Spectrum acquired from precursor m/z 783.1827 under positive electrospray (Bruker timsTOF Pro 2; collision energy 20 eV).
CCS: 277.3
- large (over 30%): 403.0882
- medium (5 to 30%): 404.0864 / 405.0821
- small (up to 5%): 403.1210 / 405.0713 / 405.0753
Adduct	[2M+Na]+
Formula	C16H20N4O3S2
